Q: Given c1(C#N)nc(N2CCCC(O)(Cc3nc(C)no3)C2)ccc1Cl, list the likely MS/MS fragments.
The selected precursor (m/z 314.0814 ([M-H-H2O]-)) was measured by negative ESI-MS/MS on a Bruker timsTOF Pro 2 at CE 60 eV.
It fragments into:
TALL (over 30%): 81.0348 108.0459
MEDIUM (5 to 30%): 92.0495 115.0316 124.9905 132.0307 142.0423 152.0025 175.0071 178.0184 202.0160
SHORT (up to 5%): 151.0057
Ion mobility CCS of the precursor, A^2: 176.3
